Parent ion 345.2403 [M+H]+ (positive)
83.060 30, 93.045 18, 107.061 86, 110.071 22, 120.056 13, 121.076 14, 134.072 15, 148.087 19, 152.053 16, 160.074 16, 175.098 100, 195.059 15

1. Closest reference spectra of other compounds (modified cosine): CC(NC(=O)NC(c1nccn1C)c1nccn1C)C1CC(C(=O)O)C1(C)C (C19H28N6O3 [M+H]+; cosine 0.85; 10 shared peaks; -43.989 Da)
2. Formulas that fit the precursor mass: C18H28N6O (+1.6 ppm), C13H28F4N6 (+5.4 ppm), C19H33FO4 (-9.5 ppm); 18 CHNOPSFCl formulas within 10 ppm
3. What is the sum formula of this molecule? C18H28N6O
4. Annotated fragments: 175.098 C9H11N4+; 107.061 C6H7N2+; 83.060 C4H7N2+
5. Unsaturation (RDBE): 8
6. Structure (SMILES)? Cn1ccnc1C(NC(=O)NC1(C)C(C)(C)C1(C)C)c1nccn1C
7. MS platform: Bruker timsTOF Pro 2
8. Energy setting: 60 eV
9. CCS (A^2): 183.0
